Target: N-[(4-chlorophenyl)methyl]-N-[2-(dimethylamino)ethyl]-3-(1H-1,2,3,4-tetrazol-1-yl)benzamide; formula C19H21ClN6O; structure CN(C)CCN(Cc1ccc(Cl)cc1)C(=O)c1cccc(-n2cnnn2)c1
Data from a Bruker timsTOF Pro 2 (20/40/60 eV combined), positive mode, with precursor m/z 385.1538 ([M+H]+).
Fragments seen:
mz,intensity
89.0389,55
90.0340,25
117.0452,34
125.0157,999
145.0401,38
312.0904,279
CCS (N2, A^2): 198.6
